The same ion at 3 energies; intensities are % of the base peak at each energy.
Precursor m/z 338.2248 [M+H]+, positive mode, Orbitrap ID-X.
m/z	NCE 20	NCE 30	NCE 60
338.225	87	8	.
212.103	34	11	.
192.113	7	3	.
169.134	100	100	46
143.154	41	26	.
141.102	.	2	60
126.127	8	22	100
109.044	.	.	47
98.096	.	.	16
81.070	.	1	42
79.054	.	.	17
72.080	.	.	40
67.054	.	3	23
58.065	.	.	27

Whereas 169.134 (C9H17N2O+) is the most intense fragment under gentle conditions, 126.127 (C8H16N+) prevails under harsh ones.
Q: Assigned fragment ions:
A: 169.134 C9H17N2O+, 143.154 C8H19N2+, 141.102 C7H13N2O+, 126.127 C8H16N+, 109.044 C7H6F+, 98.096 C6H12N+, 81.070 C6H9+, 79.054 C6H7+
Q: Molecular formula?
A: C18H28FN3O2
Q: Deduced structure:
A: CCN1CCCCC1CNC(=O)NCC(CO)c1ccc(F)cc1
